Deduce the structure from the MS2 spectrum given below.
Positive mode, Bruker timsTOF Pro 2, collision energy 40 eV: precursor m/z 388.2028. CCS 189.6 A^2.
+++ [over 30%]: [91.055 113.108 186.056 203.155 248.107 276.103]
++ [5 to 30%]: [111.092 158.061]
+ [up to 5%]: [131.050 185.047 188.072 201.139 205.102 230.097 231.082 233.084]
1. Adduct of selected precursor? [M+H]+
2. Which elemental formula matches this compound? C24H25N3O2
3. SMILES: O=C(Cc1cc2ccccc2c(=O)[nH]1)N1CC2CN(Cc3ccccc3)CC2C1
4. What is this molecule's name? 3-{2-[(3aR,6aS)-5-benzyl-octahydropyrrolo[3,4-c]pyrrol-2-yl]-2-oxoethyl}-1,2-dihydroisoquinolin-1-one
